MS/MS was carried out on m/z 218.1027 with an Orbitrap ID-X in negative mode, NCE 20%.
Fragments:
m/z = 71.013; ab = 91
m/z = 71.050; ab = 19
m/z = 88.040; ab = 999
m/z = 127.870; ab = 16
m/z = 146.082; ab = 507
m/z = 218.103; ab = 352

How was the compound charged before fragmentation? [M-H]-. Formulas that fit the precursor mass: C10H18FNOS (+3.0 ppm), C9H17NO5 (-3.2 ppm), C5H13F4N5 (-3.3 ppm). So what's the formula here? C9H17NO5. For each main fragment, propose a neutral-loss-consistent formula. 146.082 C6H12NO3-, 88.040 C3H6NO2-, 71.013 C3H3O2-. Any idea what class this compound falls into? Alcohols and polyols. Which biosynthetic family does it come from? Amino acids and Peptides / Small peptides / Dipeptides. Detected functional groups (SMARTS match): carboxylic acid, amide, alcohol. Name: pantothenic acid. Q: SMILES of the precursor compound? CC(C)(CO)C(O)C(=O)NCCC(=O)O. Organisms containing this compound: Caenorhabditis elegans.
